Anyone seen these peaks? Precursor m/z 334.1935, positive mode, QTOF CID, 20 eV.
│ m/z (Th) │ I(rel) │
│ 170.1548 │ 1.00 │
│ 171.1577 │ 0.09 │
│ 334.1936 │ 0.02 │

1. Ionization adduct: [M+H]+
2. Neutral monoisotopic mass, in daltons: 333.1853
3. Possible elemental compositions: C16H29FNO3P (-2.1 ppm), C18H24FN3O2 (+2.9 ppm), C15H28ClF4N (+4.8 ppm); 27 CHNOPSFCl formulas within 10 ppm
4. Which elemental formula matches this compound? C18H24FN3O2
5. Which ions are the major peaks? 170.1548 C10H20NO+
6. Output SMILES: CC(C)(O)CCN1CCCCC1c1nnc(-c2ccccc2F)o1
